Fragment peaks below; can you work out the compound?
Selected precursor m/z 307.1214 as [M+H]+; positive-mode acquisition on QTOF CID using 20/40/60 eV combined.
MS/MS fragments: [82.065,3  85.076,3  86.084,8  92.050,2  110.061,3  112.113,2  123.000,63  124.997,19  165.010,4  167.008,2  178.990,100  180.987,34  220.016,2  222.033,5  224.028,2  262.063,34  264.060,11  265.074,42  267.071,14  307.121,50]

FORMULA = C16H19ClN2O2
SMILES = CC1CN(C(=O)c2cc3cc(Cl)ccc3o2)CC1N(C)C
